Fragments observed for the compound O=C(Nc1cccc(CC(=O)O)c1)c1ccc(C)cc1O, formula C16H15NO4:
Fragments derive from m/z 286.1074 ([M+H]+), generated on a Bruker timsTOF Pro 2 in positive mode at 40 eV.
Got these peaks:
HIGH: 135.045	132.045	106.066
MID: 240.103	225.079	222.092	107.050	79.055	77.039
LOW: 239.095	212.108	207.069	194.097
